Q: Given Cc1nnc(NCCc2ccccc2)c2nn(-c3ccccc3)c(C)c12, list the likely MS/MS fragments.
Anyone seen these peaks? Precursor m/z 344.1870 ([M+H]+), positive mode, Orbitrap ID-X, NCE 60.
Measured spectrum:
Dominant [> 30 %]: 105.069; 240.124
Intermediate [5–30 %]: 79.054; 103.054; 159.066; 223.098; 225.113; 252.124; 344.187
Minor [≤ 5 %]: 118.065; 196.087; 197.094
